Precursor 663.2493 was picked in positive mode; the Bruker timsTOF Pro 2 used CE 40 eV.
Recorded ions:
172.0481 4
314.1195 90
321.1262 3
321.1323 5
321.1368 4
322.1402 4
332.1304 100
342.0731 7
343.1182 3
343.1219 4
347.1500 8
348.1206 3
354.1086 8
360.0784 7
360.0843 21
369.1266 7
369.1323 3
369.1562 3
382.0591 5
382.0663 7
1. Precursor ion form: [2M+H]+
2. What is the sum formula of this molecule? C18H18FNO4
3. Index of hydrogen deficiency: 10
4. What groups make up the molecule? carboxylic acid, amide, methoxy, benzene ring, aryl fluoride
5. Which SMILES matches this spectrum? COc1cc(CNC(=O)C(C)c2ccccc2F)ccc1C(=O)O
